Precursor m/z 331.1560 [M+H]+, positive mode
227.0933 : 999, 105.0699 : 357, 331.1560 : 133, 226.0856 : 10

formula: C20H18N4O
fragments: 227.0933 C12H11N4O+, 105.0699 C8H9+
groups: phenol; benzene ring; pyrimidine
smiles: CC(Nc1ncnc2[nH]c(-c3ccc(O)cc3)cc12)c1ccccc1
instrument: Orbitrap ID-X
collision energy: NCE 30
